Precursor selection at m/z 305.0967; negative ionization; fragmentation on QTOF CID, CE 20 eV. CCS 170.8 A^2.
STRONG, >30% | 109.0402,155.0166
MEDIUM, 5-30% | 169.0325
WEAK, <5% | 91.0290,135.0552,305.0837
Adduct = [M-H]-
Formula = C15H18N2O3S
Groups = amide; sulfone; benzene ring
Smiles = c1cc(S(=O)(=O)CC(C)NC(=O)c2ccc[nH]2)ccc1C
